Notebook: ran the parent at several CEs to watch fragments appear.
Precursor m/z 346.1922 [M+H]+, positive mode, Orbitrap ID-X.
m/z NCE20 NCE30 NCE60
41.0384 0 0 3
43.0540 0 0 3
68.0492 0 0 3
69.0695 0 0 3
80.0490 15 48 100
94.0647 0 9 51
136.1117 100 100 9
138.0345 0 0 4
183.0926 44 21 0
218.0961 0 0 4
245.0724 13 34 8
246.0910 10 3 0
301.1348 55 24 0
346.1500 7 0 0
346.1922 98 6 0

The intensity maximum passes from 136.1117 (C9H14N+) at low energy to 80.0490 (C5H6N+) at high energy.
Fragments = 301.1348 C17H18FN2O2+, 245.0724 C13H10FN2O2+, 183.0926 C9H12FN2O+, 136.1117 C9H14N+, 94.0647 C6H8N+, 80.0490 C5H6N+
Formula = C19H24FN3O2
Smiles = CC(C)CC(C(=O)Nc1ccc(F)c(C(=O)N(C)C)c1)n1cccc1
Name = 2-fluoro-N,N-dimethyl-5-{[4-methyl-2-(1H-pyrrol-1-yl)pentanoyl]amino}benzamide
